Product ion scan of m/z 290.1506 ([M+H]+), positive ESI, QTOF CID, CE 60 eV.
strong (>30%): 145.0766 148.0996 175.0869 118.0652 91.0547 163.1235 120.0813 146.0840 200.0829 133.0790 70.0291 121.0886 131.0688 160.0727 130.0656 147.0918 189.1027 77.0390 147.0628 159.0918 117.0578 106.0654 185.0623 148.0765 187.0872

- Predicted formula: C15H19N3O3
- Precursor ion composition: C15H20N3O3+
- MS2 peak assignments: 175.0869 C10H11N2O+; 163.1235 C10H15N2+; 148.0996 C9H12N2+; 146.0840 C9H10N2+; 145.0766 C9H9N2+; 120.0813 C8H10N+; 118.0652 C8H8N+; 91.0547 C7H7+
- Total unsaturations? 8
- Give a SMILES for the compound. c1c(OC)noc1C(=O)N(C)c1ccc(C)c(N(C)C)c1
